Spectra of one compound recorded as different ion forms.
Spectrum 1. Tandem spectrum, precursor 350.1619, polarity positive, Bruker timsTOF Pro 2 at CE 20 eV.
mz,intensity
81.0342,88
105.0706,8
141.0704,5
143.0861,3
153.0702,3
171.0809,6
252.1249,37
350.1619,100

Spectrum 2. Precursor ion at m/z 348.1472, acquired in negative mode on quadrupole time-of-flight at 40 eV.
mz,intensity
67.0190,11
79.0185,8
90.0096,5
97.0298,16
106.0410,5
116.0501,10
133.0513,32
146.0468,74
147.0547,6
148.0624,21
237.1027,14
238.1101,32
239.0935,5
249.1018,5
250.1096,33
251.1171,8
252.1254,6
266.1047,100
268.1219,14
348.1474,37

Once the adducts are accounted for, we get 349.1546 from 350.1619 as [M+H]+; 349.1545 from 348.1472 as [M-H]-.
Elemental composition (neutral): C19H19N5O2. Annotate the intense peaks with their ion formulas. from the [M+H]+ precursor, 252.1249 C14H14N5+; 171.0809 C12H11O+; 141.0704 C11H9+; 105.0706 C8H9+; 81.0342 C5H5O+. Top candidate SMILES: Cn1ncc2c(NCc3cccc(COCc4ccco4)c3)ncnc21.
